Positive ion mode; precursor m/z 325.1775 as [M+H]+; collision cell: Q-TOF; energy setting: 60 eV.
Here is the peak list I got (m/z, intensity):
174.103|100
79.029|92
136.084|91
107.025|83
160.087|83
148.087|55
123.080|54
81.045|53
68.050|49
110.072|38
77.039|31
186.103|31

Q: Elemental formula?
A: C17H20N6O
Q: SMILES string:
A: O=C(c1cccnn1)N1CC(c2nc(C3CC3)n[nH]2)C(C2CC2)C1
